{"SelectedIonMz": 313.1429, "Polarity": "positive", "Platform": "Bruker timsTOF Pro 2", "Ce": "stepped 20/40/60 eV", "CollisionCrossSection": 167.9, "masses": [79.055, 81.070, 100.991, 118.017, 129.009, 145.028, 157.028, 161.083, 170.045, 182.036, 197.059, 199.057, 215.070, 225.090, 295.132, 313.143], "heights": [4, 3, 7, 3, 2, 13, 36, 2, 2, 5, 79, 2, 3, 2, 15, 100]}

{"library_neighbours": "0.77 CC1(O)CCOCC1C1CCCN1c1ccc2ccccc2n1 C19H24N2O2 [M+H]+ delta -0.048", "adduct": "[M+H]+", "neutral_mass": "312.1353", "formula": "C14H21ClN4O2", "precursor_ion": "C14H22ClN4O2+", "fragments": "295.132 C14H20ClN4O+, 215.070 C8H12ClN4O+, 197.059 C8H10ClN4+, 157.028 C5H6ClN4+, 145.028 C4H6ClN4+, 79.055 C6H7+", "smiles": "c1(Cl)c(N)ncnc1N1CCCC1C1COCCC1(C)O"}
